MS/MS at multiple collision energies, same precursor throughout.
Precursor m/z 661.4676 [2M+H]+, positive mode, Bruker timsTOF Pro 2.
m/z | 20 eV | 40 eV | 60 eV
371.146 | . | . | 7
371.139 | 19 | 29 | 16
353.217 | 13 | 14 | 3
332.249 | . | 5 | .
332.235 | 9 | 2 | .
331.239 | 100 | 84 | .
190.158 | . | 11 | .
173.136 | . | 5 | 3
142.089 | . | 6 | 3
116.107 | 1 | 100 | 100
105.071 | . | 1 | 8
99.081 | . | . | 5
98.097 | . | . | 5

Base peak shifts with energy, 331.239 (C20H31N2O2+) first, then 116.107 (C6H14NO+) at the top of the ramp.
Question: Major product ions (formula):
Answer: 331.239 C20H31N2O2+; 116.107 C6H14NO+
Question: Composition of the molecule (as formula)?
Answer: C20H30N2O2
Question: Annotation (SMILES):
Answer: O=C(NCCC1CCOC1)NC(C)C1(c2ccccc2)CCCC1
